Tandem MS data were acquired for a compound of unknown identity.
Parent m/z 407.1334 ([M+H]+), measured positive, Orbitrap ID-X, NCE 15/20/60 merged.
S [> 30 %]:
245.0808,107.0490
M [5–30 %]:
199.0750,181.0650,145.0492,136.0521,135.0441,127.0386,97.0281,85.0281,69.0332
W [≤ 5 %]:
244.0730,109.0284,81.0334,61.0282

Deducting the [M+H]+ adduct from the precursor gives 407.1334 - 1.0073 = 406.1261 Da.
5 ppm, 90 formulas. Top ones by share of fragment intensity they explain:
C14H15FN10O4 -0.1 ppm, 100%
C20H22O9 -0.6 ppm, 100%
C15H19N8O4P -1.4 ppm, 100%
C10H19F4N8O3P +1.8 ppm, 98%
Parsimony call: C20H22O9 (-0.6 ppm, RDBE 10) beats C14H15FN10O4, which covers the fragments equally but needs more heteroatom kinds.
Main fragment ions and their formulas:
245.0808 C14H13O4+, loss of an anhydrohexose (C6H10O5)
199.0750 C13H11O2+, loss of C7H12O7
145.0492 C6H9O4+, loss of C14H14O5
136.0521 C8H8O2+, loss of C12H15O7
135.0441 C8H7O2+, loss of C12H16O7
127.0386 C6H7O3+, loss of C14H16O6
107.0490 C7H7O+, loss of C13H16O8
85.0281 C4H5O2+, loss of C16H18O7
69.0332 C4H5O+, loss of C16H18O8
Classification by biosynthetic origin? Shikimates and Phenylpropanoids / Stilbenoids
It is Astringin, C20H22O9; SMILES string O1C(CO)C(O)C(O)C(O)C1Oc1cc(O)cc(C=Cc2ccc(O)c(O)c2)c1.
Closely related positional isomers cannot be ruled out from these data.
